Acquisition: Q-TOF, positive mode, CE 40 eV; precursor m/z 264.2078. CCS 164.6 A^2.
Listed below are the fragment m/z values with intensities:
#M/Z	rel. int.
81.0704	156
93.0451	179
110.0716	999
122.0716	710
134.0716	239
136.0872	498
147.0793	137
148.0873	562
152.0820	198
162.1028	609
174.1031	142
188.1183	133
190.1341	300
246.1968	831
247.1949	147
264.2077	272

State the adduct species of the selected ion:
[M+H]+
Deduce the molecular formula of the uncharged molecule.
C15H25N3O
Suggested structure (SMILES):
c1(N2CC(C(C)(C)C)CCC2CO)nccc(C)n1
